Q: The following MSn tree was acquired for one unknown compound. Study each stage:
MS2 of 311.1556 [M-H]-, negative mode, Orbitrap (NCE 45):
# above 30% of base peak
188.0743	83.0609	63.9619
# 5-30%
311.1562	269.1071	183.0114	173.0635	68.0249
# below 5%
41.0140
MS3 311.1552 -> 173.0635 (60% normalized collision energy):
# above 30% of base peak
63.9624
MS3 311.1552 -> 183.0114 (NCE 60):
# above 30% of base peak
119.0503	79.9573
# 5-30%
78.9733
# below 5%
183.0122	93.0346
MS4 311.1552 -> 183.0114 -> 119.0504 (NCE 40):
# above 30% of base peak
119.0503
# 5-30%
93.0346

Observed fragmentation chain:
C14H23N4O2S- -(C6H10N4)-> C8H13O2S-
C14H23N4O2S- -(C8H18N)-> C6H5N3O2S-
- Provide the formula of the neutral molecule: C14H24N4O2S
- Molecular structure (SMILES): CC(C)n1ncnc1CNS(=O)(=O)CC12CCC(CC1)C2
